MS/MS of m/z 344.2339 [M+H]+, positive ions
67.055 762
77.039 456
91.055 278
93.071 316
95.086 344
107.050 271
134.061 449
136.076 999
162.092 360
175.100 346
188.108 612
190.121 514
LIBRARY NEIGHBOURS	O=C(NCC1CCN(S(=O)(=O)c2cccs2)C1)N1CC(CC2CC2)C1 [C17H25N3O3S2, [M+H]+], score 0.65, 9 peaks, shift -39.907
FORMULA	C20H29N3O2
SMILES	COc1cccc(N2CCC(CNC(=O)NC(C3CC3)C3CC3)C2)c1
INSTRUMENT	Bruker timsTOF Pro 2
COLLISION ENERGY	60 eV
CCS	187.5
